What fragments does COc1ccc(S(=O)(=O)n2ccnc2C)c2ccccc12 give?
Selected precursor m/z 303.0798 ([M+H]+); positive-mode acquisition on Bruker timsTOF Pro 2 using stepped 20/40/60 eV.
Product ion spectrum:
strong (>30%): 114.0467 [C9H6+] 127.0545 [C10H7+] 157.0653 [C11H9O+] 173.0602 221.0272 [C11H9O3S+]
medium (5-30%): 130.0418 142.0416 [C10H6O+] 145.0652 [C10H9O+]
